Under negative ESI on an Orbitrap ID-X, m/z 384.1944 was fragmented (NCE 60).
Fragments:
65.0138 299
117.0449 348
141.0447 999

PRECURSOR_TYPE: [M-H]-. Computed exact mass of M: 385.2015. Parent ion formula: C22H22N7-. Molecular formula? C22H23N7. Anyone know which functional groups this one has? tertiary amine; aniline nitrogen; benzene ring; piperazine; pyrazole; pyrimidine. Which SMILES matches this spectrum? CN1CCN(c2nc(Nc3ccccc3)c3cnn(-c4ccccc4)c3n2)CC1.
